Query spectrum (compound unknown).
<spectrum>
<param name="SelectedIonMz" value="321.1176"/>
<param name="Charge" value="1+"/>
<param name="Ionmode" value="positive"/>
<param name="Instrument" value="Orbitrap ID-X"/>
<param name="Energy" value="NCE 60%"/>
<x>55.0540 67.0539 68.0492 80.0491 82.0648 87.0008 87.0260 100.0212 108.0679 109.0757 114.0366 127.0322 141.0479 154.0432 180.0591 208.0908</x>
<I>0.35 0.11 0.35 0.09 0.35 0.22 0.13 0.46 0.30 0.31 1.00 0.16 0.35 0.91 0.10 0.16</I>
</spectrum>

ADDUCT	[M+H]+
FORMULA	C15H17FN4OS
SMILES	Fc1ccc(OCC2CCN(c3nc(C4CC4)ns3)C2)nc1
